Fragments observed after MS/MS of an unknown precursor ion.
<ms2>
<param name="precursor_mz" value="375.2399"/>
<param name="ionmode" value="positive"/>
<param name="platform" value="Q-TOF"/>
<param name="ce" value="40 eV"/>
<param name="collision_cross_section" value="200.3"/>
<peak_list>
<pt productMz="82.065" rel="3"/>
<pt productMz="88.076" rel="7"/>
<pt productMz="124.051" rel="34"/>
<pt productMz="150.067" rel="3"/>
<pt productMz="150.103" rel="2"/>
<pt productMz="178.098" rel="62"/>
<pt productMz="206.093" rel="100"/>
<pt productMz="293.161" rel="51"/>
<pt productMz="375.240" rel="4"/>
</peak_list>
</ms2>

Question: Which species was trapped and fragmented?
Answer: [M+H]+
Question: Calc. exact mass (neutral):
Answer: 374.2318
Question: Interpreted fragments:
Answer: 293.161 C14H21N4O3+; 206.093 C10H12N3O2+; 178.098 C9H12N3O+; 150.067 C7H8N3O+; 124.051 C5H6N3O+; 88.076 C4H10NO+
Question: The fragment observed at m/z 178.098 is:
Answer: C9H12N3O+
Question: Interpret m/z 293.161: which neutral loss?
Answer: C6H10
Question: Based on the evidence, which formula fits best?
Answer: C20H30N4O3
Question: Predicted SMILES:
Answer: O=C(C1CCN(c2cncc(OCC3CCCC3)n2)CC1)N1CCOCC1
